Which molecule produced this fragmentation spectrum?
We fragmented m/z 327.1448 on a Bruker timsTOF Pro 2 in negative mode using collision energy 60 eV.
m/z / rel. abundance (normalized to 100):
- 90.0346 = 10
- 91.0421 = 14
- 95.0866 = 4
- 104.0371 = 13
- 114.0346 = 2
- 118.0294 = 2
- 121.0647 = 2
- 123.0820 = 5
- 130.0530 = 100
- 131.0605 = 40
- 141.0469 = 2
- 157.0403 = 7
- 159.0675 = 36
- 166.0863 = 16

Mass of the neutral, [M-H]- basis: 327.1448 + 1.0073 = 328.1521 Da
formula_candidates=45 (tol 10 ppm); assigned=C17H20N4O3; error=-4.5 ppm; rdbe=10
Reading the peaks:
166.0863 C9H12NO2-, loss of C8H7N3O
159.0675 C8H7N4-, loss of C9H12O3
123.0820 C8H11O-, loss of C9H8N4O2
95.0866 C7H11-, loss of C10H8N4O3
90.0346 C6H4N-, loss of C11H15N3O3
All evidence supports C17H20N4O3 with the connectivity O=C(CC1(C(=O)O)CCCCC1)Nc1cccc(-n2ccnn2)c1.
